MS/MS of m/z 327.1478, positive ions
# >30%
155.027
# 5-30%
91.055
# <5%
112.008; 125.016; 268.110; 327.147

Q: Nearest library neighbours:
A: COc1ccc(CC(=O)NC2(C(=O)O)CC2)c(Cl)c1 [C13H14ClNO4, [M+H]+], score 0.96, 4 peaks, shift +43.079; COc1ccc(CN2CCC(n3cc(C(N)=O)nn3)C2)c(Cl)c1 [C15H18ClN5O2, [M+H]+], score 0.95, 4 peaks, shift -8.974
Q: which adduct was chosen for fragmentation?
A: [M+H]+
Q: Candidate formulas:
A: C16H23ClN2O3 (+2.5 ppm), C14H25ClF2N2S (+3.1 ppm), C10H21F2N6O2P (-8.1 ppm), C21H23ClO (-9.9 ppm); 45 CHNOPSFCl formulas within 10 ppm
Q: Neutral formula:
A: C16H23ClN2O3
Q: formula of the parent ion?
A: C16H24ClN2O3+
Q: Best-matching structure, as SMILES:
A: CNC(=O)C1(COC)CCCN1Cc1ccc(OC)cc1Cl
Q: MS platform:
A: Bruker timsTOF Pro 2
Q: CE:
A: 20/40/60 eV combined
Q: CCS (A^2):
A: 174.8
